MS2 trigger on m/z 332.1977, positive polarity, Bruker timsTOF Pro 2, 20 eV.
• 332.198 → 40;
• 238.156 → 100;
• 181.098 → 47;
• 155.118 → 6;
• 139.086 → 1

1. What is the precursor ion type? [M+H]+
2. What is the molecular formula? C18H25N3O3
3. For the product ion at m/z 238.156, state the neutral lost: C6H6O
4. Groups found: lactam, urea, benzene ring, piperidine
5. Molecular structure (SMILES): CC(CNC(=O)N1CCC2(CC1)CNC(=O)C2)Oc1ccccc1
